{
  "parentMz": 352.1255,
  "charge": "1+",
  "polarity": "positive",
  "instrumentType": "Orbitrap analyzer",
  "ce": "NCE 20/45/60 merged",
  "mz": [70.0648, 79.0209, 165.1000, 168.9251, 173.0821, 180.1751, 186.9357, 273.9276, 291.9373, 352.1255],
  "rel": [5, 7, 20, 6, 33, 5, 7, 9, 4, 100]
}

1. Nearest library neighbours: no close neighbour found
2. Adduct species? [M+Na]+
3. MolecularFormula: C15H18F3N3O2
4. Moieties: amide, pyridine, pyrrolidine, trifluoromethyl
5. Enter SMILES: C1CCN(C(=O)Cc2cccc(C(F)(F)F)n2)C1C(=O)N(C)C
